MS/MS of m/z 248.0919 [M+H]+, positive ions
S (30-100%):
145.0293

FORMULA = C13H13NO4
FRAGMENTS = 145.0293 C9H5O2+
SMILES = O=C(O)CCCNC(=O)c1cc2ccccc2o1
INSTRUMENT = Bruker timsTOF Pro 2
COLLISION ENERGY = 20 eV
CCS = 153.4
